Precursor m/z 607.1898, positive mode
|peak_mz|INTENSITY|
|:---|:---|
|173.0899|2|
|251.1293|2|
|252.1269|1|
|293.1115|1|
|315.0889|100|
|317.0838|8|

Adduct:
[2M+Na]+
Best-fit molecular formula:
C13H16N4O2S
Assigned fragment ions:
315.0889 C13H16N4NaO2S+
MS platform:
Bruker timsTOF Pro 2
Collision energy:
40 eV
Collision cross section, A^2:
239.4
